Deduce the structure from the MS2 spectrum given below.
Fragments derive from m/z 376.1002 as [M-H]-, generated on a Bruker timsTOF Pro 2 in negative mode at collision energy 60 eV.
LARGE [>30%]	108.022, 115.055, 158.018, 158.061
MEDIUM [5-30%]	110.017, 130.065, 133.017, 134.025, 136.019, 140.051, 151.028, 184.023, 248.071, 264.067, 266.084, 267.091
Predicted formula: C19H17F2NO5. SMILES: COc1ccc(C(=O)NC2(C(=O)O)Cc3ccccc3C2)cc1OC(F)F.
